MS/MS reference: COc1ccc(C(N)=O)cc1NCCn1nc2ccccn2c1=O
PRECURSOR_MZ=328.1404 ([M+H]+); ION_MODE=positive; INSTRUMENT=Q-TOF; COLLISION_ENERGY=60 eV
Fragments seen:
77.039:25 78.034:26 79.042:30 89.039:23 91.055:16 92.050:40 93.045:22 104.050:34 105.058:49 106.065:29 116.050:60 118.064:21 120.045:89 132.045:36 133.053:44 134.059:31 135.069:100 148.040:10 163.051:24 197.070:19
Ion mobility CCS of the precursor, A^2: 170.8
